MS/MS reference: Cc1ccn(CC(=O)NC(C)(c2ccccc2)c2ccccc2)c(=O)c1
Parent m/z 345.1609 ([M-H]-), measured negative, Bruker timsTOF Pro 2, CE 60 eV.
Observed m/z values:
Intense	108.0456 [C6H6NO-]
Moderate	92.0499 [C6H6N-], 122.0631 [C7H8NO-], 95.0496
Faint	106.0275, 93.0375, 79.0558 [C6H7-], 107.0356, 109.0417
